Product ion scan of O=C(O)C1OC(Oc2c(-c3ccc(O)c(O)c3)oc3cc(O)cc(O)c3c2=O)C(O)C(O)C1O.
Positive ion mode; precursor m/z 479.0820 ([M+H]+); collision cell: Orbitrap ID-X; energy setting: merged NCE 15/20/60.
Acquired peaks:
mz:
479.081 325.092 303.050 257.045 229.050 201.055 165.018 163.039 159.029 153.018 137.023 135.044 113.023 85.028 73.028
int:
2 5 100 4 6 2 3 12 4 4 4 2 2 7 3
ion:
[C21H19O13+] - [C15H11O7+] [C14H9O5+] - - [C8H5O4+] [C9H7O3+] [C6H7O5+] [C7H5O4+] - [C8H7O2+] [C5H5O3+] [C4H5O2+] [C3H5O2+]
